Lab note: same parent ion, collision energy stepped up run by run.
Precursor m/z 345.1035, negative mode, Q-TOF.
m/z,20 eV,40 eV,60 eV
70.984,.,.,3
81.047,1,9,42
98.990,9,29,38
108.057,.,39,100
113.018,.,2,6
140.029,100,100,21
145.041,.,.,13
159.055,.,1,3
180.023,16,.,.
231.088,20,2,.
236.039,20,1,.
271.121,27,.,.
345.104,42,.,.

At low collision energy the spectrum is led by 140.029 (C5H6N3S-); at high energy, 108.057 (C5H6N3-) takes over.
adduct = [M-H]-
formula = C16H18N4O3S
name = N-(3,4-dihydro-2H-1,5-benzodioxepin-7-yl)-2-{[4-(prop-2-en-1-yl)-4H-1,2,4-triazol-3-yl]sulfanyl}acetamide
smiles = C=CCn1cnnc1SCC(=O)Nc1ccc2c(c1)OCCCO2
